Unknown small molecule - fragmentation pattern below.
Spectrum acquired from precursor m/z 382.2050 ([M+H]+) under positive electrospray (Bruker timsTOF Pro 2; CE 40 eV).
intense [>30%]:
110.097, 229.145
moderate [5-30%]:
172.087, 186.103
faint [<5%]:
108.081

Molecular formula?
C21H24FN5O
Candidate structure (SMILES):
Cc1ccc(NC(=O)C(C)N2CCC(c3nnc4ccccn34)CC2)c(F)c1
Name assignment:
N-(2-fluoro-4-methylphenyl)-2-(4-{[1,2,4]triazolo[4,3-a]pyridin-3-yl}piperidin-1-yl)propanamide
